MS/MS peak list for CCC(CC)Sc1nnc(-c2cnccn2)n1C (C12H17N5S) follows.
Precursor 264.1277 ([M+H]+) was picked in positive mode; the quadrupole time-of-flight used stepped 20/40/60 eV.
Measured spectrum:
TALL (>30%):
194.0503
MEDIUM (5-30%):
79.0290 / 119.0482 / 120.0560 / 135.0670
SHORT (<5%):
74.0058 / 82.0524 / 106.0404 / 264.1278
